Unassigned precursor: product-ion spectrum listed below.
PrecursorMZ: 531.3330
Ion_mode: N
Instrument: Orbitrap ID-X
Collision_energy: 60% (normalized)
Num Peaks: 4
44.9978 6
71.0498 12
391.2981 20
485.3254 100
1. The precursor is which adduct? [M+HCOO]-
2. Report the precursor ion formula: C31H47O7-
3. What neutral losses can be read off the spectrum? CH2O2 (formic acid from the adduct) to 485.3254
4. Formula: C30H46O5
5. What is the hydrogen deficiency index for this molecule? 8
6. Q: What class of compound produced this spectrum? Lipids and lipid-like molecules > Prenol lipids > Triterpenoids
7. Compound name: 1-oxo-3beta,23-dihydroxyolean-12-en-28-oic acid
8. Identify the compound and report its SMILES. C1C(=O)C2(C)C(CCC3(C)C2CC=C2C4CC(C)(C)CCC4(C(=O)O)CCC23C)C(C)(CO)C1O
